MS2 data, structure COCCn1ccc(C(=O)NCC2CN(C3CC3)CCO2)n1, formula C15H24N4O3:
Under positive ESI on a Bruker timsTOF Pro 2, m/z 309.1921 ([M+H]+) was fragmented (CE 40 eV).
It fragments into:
79.055 : 4
84.081 : 4
94.066 : 4
95.024 : 19
96.081 : 3
98.061 : 5
112.112 : 5
114.092 : 4
121.040 : 3
140.108 : 26
153.066 : 100
155.082 : 5
Ion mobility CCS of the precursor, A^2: 182.5
